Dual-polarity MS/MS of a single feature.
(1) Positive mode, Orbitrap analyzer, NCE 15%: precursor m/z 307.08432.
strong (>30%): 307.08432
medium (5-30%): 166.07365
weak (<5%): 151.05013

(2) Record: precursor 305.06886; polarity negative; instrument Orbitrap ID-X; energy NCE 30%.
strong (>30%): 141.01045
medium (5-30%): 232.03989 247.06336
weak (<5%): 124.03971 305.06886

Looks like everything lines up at 306.0770 from 307.08432 as [M+H]+, 306.0761 from 305.06886 as [M-H]- neutral.
Which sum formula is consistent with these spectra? C15H15ClN2O3
Main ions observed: from the [M+H]+ precursor, 166.07365 C8H10N2O2+
Best-matching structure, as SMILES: COc1ccc(NC(=O)COc2ccc(Cl)cc2C)cn1
